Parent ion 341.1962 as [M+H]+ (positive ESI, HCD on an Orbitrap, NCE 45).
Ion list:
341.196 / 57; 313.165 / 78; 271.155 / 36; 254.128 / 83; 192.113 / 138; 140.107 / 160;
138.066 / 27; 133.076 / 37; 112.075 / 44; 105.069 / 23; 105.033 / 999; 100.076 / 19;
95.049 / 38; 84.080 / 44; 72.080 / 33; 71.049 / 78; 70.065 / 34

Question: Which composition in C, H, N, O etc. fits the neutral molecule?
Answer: C19H24N4O2
Question: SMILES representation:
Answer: O=C(Nc1cn[nH]c1C1CCCN(C2CCOC2)C1)c1ccccc1
